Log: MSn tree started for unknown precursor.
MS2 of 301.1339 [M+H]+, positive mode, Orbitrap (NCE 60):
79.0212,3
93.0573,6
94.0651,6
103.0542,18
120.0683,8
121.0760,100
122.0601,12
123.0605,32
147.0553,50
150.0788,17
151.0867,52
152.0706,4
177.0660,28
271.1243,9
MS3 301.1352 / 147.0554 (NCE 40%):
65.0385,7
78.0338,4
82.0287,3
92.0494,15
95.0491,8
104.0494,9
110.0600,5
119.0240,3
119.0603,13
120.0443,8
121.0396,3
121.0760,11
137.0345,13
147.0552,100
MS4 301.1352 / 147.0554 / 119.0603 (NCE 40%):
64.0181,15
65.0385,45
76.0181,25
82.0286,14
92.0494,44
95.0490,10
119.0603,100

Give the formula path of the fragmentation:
C17H18FN2O2+, minus C9H11FO gives C8H7N2O+, minus CO gives C7H7N2+
Formula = C17H17FN2O2
Smiles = CC(C(=O)Nc1cnc2c(c1)COCC2)c1cccc(F)c1
